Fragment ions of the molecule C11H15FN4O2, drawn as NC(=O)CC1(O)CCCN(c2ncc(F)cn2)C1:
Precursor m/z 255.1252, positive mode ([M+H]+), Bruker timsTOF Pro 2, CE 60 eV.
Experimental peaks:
strong (>30%): 77.0395 97.0201 114.0470 126.0468 176.0623
medium (5-30%): 77.0145 79.0552 87.0361 94.0657 99.0359 124.0312 136.0434 137.0519 149.0513 150.0472 151.0548 152.0638 164.0625 177.0703 192.0944
